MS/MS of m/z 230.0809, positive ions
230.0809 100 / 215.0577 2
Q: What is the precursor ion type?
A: [M+H]+
Q: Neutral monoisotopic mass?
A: 229.0739
Q: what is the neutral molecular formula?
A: C13H11NO3
Q: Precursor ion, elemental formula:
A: C13H12NO3+
Q: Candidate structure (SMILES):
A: COc1ccc(-c2cncc(C(=O)O)c2)cc1
Q: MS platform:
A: Orbitrap ID-X
Q: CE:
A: NCE 20
